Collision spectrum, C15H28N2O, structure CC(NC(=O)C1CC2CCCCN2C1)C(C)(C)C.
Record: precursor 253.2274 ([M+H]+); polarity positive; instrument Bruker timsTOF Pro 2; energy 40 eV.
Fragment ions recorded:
84.081 68
85.102 48
96.081 34
122.097 221
124.076 86
124.113 395
134.098 122
140.108 29
150.092 22
151.124 95
152.108 999
169.134 139
251.212 107
253.228 440
